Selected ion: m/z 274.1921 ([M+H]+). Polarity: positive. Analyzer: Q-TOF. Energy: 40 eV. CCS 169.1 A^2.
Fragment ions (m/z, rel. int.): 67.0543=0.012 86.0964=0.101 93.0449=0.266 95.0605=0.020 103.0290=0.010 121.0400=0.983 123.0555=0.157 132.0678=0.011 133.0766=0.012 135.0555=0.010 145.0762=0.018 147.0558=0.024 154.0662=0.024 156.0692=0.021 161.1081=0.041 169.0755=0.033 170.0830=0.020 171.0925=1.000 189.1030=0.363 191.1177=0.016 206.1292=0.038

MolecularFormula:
C16H23N3O
SMILES:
CC1CCN(C(=O)c2cccnc2NC2CCCC2)C1
